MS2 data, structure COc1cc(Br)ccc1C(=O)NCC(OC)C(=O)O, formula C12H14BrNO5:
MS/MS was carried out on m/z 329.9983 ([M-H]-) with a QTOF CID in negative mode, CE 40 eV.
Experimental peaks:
78.918	999	Br-
213.951	122	C7H5BrNO2-
227.968	86	C8H7BrNO2-
CCS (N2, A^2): 167.8
